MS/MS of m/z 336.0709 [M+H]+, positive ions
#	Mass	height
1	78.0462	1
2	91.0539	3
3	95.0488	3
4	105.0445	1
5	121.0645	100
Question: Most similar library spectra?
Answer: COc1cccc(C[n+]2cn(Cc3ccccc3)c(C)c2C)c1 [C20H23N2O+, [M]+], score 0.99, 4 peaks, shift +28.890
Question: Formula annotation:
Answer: C15H18BrN3O
Question: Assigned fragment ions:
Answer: 121.0645 C8H9O+; 91.0539 C7H7+
Question: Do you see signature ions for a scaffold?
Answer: 121.0645 = methoxybenzyl, 91.0539 = benzyl/tropylium
Question: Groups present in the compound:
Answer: methoxy; tertiary amine; benzene ring; pyrazole; aryl bromide
Question: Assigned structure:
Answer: c1cc(OC)ccc1CN1CC(Cn2cc(Br)cn2)C1
Question: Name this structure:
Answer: 4-bromo-1-({1-[(4-methoxyphenyl)methyl]azetidin-3-yl}methyl)-1H-pyrazole
Question: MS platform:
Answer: Orbitrap ID-X
Question: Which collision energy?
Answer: NCE 60
